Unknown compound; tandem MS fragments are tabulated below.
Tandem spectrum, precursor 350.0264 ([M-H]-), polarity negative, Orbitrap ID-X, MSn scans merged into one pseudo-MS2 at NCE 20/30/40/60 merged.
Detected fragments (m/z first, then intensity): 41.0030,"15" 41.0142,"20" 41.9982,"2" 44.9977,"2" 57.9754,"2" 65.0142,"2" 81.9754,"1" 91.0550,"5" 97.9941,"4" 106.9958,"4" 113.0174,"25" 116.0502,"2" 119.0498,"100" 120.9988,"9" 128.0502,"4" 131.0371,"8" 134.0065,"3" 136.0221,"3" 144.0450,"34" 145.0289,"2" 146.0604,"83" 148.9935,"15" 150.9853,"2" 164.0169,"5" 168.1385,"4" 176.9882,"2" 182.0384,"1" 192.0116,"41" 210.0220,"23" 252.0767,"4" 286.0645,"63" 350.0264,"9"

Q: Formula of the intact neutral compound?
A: C14H13N3O4S2
Q: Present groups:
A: amide, sulfonamide, benzene ring, thiazole
Q: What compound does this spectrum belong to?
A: meloxicam
Q: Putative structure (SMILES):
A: O=S1(=O)c2ccccc2C(O)=C(C(=O)Nc2ncc(C)s2)N1C
